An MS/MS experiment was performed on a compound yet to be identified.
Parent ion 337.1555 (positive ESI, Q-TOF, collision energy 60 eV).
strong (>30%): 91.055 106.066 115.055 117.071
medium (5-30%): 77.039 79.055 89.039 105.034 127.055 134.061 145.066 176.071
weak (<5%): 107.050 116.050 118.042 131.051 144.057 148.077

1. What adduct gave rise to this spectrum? [M+H]+
2. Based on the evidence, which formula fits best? C20H20N2O3
3. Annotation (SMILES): CC(=O)NCc1ccc(C(=O)NCCc2cc3ccccc3o2)cc1
